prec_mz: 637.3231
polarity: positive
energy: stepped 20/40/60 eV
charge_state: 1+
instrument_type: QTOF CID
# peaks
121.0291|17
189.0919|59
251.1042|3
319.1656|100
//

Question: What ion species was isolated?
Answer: [2M+H]+
Question: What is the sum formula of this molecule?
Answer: C17H22N2O4
Question: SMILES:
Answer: NC(=O)C1(O)CCN(C(=O)c2cccc(OC3CCCC3)c2)C1
